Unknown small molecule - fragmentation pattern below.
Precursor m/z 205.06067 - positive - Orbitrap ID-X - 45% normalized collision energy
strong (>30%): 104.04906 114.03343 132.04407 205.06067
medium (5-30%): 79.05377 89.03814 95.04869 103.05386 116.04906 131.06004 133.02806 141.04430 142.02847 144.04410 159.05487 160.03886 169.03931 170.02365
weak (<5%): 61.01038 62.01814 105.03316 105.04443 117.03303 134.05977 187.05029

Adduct [M+H]+ -> M = 205.06067 - 1.0073 = 204.0534 Da
A 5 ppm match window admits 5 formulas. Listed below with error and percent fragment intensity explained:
C10H8N2O3 -0.5 ppm, 95%
C8H10F2N2S +0.6 ppm, 23%
C7H12ClF3O +2.5 ppm, 0%
In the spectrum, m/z 132.04407 is attributed to C8H6NO+ from C10H8N2O3, which C8H10F2N2S cannot reproduce.
We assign C10H8N2O3, which fits the MS/MS peaks best (-0.5 ppm; RDBE = 8).
Reading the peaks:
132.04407 C8H6NO+, loss of C2H3NO2
131.06004 C8H7N2+, loss of C2H2O3
116.04906 C8H6N+, loss of C2H3NO3
114.03343 C8H4N+, loss of C2H5NO3
104.04906 C7H6N+, loss of C3H3NO3
Putative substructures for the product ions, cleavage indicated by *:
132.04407 *NC(=O)C(*)c1ccccc1
The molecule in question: 5-oxo-4-phenyl-4,5-dihydro-1H-pyrazole-3-carboxylic acid (C10H8N2O3), SMILES O=C(O)C1=NNC(=O)C1c1ccccc1.
